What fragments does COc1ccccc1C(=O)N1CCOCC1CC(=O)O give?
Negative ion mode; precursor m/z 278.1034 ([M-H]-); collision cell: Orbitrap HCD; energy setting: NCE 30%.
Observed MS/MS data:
Large, above 30% of base peak	57.0341
Medium, 5-30%	234.1129
